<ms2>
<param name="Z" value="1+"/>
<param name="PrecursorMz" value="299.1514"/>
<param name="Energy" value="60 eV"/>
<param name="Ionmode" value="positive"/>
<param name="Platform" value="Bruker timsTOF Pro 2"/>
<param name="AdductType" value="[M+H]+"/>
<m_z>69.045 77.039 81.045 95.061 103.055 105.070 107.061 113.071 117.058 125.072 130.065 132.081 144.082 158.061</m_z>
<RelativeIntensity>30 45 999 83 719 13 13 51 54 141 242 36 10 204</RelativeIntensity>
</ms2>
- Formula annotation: C16H18N4O2
- Identified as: N-{[1-(2-hydroxyethyl)-1H-pyrazol-4-yl]methyl}-6-methyl-1H-indole-2-carboxamide
- Annotated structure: Cc1ccc2cc(C(=O)NCc3cnn(CCO)c3)[nH]c2c1
